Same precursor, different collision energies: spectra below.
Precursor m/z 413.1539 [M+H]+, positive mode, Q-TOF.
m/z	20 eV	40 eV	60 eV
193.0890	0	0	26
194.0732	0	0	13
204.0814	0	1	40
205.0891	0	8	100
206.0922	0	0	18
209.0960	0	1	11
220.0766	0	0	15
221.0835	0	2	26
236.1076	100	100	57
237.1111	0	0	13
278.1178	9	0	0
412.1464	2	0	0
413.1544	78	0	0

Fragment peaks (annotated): 236.1076 C16H14NO+, 220.0766 C15H10NO+, 204.0814 C15H10N+. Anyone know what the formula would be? C22H24N2O4S. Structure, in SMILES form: COc1ccc(-c2[nH]c3ccccc3c2CCC(=O)NC2CCS(=O)(=O)C2)cc1.
